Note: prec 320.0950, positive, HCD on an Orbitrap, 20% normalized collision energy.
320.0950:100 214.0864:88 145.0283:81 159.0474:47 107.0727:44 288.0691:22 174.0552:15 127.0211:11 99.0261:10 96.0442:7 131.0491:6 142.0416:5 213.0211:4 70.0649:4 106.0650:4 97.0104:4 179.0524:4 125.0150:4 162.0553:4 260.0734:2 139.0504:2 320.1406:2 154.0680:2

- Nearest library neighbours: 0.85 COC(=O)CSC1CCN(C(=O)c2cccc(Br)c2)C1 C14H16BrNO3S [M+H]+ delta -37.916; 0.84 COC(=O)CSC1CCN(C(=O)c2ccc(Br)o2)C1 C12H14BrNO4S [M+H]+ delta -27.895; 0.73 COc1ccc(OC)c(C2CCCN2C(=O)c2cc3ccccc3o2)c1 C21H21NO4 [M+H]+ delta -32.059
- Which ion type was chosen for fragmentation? [M+H]+
- Calculate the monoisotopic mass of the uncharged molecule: 319.0878
- Possible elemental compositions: C16H17NO4S (-0.3 ppm), C8H19ClFN5O3S (-1.2 ppm), C8H21N3O6S2 (+1.7 ppm), C11H12F3N5O3 (-4.7 ppm); 31 CHNOPSFCl formulas within 5 ppm
- Neutral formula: C16H17NO4S
- Major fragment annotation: 288.0691 C15H14NO3S+; 214.0864 C13H12NO2+; 174.0552 C10H8NO2+; 159.0474 C7H11O2S+; 145.0283 C9H5O2+
- Top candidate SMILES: COC(=O)CSC1CCN(C(=O)c2cc3ccccc3o2)C1
